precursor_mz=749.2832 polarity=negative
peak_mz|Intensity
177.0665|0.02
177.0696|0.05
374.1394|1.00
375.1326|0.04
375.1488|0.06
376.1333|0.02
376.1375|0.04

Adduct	[2M-H]-
Formula	C18H22ClN5O2
Groups	amide, pyridine, piperazine, pyrimidine, aryl chloride
Smiles	C(Cc1c(C)nc(C)[nH]c1=O)C(=O)N1CCN(c2ccc(Cl)cn2)CC1
Instrument	Bruker timsTOF Pro 2
Collision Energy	40 eV
Ccs	266.9
